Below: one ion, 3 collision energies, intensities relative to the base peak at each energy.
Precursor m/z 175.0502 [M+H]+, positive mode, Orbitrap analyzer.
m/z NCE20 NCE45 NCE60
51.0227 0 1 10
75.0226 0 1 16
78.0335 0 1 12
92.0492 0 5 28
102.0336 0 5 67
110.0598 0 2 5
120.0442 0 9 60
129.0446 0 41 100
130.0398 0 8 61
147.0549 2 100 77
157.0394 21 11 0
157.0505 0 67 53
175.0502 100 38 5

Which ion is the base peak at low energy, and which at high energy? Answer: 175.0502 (C9H7N2O2+) and 129.0446 (C8H5N2+), respectively.
fragments	157.0394 C9H5N2O+, 147.0549 C8H7N2O+, 129.0446 C8H5N2+
formula	C9H6N2O2
smiles	O=C(O)c1cccc2nccnc12
name	quinoxaline-5-carboxylic acid
